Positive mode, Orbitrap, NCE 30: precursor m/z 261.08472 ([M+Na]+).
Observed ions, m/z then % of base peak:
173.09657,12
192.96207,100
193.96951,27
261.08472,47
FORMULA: C11H14N2O4
